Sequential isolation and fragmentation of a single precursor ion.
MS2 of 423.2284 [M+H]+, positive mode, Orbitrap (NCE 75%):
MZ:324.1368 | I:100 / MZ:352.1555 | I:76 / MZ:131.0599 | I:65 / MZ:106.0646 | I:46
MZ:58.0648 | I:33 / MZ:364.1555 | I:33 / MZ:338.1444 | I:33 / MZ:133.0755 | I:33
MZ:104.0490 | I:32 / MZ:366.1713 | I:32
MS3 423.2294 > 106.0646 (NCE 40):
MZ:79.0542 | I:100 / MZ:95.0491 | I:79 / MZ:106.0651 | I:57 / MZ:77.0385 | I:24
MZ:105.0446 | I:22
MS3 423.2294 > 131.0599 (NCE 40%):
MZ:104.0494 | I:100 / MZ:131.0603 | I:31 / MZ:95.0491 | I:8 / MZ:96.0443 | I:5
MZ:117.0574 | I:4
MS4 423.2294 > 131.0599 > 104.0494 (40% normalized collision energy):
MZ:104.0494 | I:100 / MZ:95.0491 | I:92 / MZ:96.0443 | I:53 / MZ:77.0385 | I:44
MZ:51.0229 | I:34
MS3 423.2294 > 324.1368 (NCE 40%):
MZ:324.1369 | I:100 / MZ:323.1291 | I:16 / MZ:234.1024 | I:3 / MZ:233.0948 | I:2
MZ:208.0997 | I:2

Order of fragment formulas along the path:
C26H27N6+ -(C5H11N2)-> C21H16N4+
MolecularFormula: C26H26N6
Can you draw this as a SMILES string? Cc1ccc(-c2nc3ccc(-c4nc5ccc(N6CCN(C)CC6)cc5[nH]4)cc3[nH]2)cc1
